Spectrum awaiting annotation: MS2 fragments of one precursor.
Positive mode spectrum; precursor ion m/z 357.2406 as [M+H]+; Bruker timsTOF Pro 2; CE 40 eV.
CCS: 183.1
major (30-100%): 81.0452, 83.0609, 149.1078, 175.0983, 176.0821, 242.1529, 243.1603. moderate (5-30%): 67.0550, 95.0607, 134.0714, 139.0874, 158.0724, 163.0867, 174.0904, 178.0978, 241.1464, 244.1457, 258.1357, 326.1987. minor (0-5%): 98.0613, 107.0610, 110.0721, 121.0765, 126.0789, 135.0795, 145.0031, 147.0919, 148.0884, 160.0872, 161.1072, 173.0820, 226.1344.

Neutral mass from [M+H]+: 357.2406 - 1.0073 = 356.2333 Da.
Formula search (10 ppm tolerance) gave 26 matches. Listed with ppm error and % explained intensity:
C16H29FN6O2 -0.8 ppm, 61%
C17H33N4O2P -2.2 ppm, 60%
C19H28N6O +2.4 ppm, 98%
C18H32N2O5 +6.2 ppm, 66%
C16H32N6OS -7.0 ppm, 57%
The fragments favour C19H28N6O (+2.4 ppm; RDBE 9).
Candidate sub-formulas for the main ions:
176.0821 C9H10N3O+, loss of C10H19N3
175.0983 C9H11N4+, loss of C10H18N2O
149.1078 C9H13N2+, loss of C10H16N4O
83.0609 C4H7N2+, loss of C15H22N4O
81.0452 C4H5N2+, loss of C15H24N4O
Parts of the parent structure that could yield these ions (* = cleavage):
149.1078 *Cc1ccnn1C1CCCC1
83.0609 *c1nccn1C
81.0452 *c1nccn1C
Spectrum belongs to (5R,6R)-5-{[(1-cyclopentyl-1H-pyrazol-5-yl)methyl]amino}-1-methyl-6-(1-methyl-1H-imidazol-2-yl)piperidin-2-one (C19H28N6O); structure given as CN1C(=O)CCC(NCc2ccnn2C2CCCC2)C1c1nccn1C.
